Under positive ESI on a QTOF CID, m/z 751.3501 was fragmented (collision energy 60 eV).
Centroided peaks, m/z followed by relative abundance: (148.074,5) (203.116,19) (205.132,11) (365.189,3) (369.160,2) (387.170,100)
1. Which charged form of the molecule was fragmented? [2M+Na]+
2. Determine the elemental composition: C19H25FN2O4
3. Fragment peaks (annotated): 205.132 C10H18N2NaO+; 203.116 C10H16N2NaO+; 148.074 C7H11NNaO+
4. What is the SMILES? C1CC(C(=O)N2CCCC2)CCN1C(=O)COc1ccc(OC)c(F)c1
